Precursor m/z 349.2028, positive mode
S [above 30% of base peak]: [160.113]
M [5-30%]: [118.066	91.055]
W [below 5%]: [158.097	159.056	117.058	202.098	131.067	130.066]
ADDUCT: [M+H]+
FORMULA: C21H24N4O
FRAGMENTS: 160.113 C11H14N+; 159.056 C9H7N2O+; 158.097 C11H12N+; 118.066 C8H8N+; 91.055 C7H7+
SMILES: Cc1ccn2cc(C(=O)N(C)Cc3ccccc3N3CCCC3)nc2c1
INSTRUMENT: Bruker timsTOF Pro 2
COLLISION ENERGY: 20/40/60 eV combined
CCS: 186.9
